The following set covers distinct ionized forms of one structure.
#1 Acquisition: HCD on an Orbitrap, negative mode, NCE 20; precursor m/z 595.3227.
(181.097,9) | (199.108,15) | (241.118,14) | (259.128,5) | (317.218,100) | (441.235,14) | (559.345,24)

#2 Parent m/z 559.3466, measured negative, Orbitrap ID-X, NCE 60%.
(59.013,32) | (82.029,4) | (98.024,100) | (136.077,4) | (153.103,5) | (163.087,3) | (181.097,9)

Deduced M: 560.3533 from 595.3227 as [M+Cl]-, 560.3539 from 559.3466 as [M-H]-.
1. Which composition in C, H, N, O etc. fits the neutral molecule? C25H48N6O8
2. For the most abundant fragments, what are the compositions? from the [M+Cl]- precursor, 559.345 C25H47N6O8-, 441.235 C20H33N4O7-, 317.218 C14H29N4O4-
3. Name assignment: deferoxamine
4. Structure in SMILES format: CC(=O)N(O)CCCCCNC(=O)CCC(=O)N(O)CCCCCNC(=O)CCC(=O)N(O)CCCCCN
